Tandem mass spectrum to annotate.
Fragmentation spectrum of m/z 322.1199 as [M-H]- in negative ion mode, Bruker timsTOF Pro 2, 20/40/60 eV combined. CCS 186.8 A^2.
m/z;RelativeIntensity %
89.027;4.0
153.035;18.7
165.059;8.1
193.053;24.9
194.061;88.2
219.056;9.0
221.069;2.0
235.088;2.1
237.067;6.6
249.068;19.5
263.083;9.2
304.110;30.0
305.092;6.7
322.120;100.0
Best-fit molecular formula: C18H17N3O3
Translate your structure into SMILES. N(CCCC(N)=O)C(=O)c1ccc2noc(-c3ccccc3)c2c1
